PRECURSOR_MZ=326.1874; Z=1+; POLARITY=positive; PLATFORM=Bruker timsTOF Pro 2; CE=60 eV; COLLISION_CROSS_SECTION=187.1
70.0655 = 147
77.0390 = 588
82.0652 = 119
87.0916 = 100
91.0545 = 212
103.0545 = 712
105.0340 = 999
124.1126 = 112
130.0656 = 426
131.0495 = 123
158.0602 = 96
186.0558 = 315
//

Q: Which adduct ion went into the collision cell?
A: [M+H]+
Q: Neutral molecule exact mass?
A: 325.1790
Q: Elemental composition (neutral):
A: C19H23N3O2
Q: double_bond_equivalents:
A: 10
Q: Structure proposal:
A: O=C(Cc1cc(-c2ccccc2)on1)NC1CCN(CC2CC2)C1
